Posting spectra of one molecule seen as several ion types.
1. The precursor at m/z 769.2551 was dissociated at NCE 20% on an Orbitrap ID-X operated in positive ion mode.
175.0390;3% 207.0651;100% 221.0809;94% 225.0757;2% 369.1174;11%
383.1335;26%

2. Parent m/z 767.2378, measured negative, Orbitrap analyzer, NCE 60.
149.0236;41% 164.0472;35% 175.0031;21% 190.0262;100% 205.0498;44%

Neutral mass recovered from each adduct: 768.2478 from 769.2551 as [M+H]+, 768.2451 from 767.2378 as [M-H]-.
Empirical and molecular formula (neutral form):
C35H44O19
Peak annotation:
from the [M-H]- precursor, 205.0498 C11H9O4-; 190.0262 C10H6O4-; 164.0472 C9H8O3-; 149.0236 C8H5O3-
SMILES:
COc1cc(C=CC(=O)OCC2OC(OC3(CO)OC(CO)C(O)C3OC(=O)C=Cc3cc(OC)c(OC)c(OC)c3)C(O)C(O)C2O)cc(OC)c1O
Any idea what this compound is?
Tenuifoliside C
Organisms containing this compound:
Polygala tenuifolia, Polygala sibirica, Polygala glomerata and others
